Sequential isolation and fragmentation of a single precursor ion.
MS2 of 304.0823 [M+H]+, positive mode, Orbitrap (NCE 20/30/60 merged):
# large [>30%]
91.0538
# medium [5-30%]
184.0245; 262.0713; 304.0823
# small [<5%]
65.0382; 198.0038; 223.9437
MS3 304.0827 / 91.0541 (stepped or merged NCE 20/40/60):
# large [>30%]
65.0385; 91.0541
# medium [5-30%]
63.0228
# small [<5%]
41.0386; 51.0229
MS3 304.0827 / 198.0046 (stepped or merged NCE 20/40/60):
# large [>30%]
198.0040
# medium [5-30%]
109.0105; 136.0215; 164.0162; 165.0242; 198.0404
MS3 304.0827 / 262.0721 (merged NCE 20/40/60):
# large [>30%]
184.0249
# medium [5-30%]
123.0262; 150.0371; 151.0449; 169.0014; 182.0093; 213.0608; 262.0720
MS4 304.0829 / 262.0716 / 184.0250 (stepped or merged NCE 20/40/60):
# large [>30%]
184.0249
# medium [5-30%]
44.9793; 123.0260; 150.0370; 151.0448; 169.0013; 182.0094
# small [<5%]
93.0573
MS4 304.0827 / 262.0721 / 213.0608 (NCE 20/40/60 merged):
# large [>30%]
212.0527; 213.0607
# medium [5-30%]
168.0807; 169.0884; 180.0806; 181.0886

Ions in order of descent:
C16H18NOS2+, minus C9H11NOS2 gives C7H7+
C16H18NOS2+, minus C8H10 gives C8H8NOS2+
C16H18NOS2+, minus C2H2O gives C14H16NS2+, minus C6H6 gives C8H10NS2+
C16H18NOS2+, minus C2H2O gives C14H16NS2+, minus CH5S gives C13H11NS+
What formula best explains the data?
C16H17NOS2
Assigned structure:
CSc1cc(C)n(Cc2ccccc2)c(=S)c1C(C)=O
